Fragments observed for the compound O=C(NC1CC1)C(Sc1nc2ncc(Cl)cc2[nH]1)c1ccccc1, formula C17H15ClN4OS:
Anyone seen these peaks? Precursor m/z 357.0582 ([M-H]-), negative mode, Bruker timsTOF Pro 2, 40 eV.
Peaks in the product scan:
121.012 3 C7H5S-
152.001 5 C6H3ClN3-
166.005 16
182.966 100
207.044 17
241.042 4
270.997 2
272.006 27 C13H7ClN3S-
300.000 9 C14H7ClN3OS-
